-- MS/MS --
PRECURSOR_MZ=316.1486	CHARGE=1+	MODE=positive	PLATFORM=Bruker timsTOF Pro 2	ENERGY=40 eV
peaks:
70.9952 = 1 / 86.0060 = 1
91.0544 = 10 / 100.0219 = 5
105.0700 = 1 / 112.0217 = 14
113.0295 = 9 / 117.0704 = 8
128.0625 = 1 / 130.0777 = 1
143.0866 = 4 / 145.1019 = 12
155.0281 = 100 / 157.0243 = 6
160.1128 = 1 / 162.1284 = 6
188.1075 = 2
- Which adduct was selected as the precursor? [M+H]+
- Note: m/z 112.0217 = C5H6NS+
- Which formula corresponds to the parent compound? C17H21N3OS
- Inferred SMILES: Cc1ncc(CNC(=O)N2CCC(Cc3ccccc3)C2)s1
